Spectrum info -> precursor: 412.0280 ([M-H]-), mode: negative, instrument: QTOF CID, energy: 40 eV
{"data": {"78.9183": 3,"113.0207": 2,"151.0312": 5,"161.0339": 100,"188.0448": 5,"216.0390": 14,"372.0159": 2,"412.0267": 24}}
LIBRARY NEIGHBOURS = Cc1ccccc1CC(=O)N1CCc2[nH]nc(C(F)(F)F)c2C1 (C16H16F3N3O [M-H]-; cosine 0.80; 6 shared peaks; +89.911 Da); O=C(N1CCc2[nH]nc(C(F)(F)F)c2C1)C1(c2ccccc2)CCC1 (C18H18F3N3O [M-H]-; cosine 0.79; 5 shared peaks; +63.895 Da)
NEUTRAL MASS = 413.0351
FORMULA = C17H15BrF3N3O
FRAGMENTS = 216.0390 C8H5F3N3O-; 188.0448 C7H5F3N3-; 161.0339 C6H4F3N2-; 78.9183 Br-
DIAGNOSTIC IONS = 78.9183 = bromide
GROUPS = amide, benzene ring, pyrazole, trifluoromethyl, aryl bromide
SMILES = n1[nH]c2c(c1C(F)(F)F)CN(C(=O)C1(c3ccc(Br)cc3)CC1)CC2
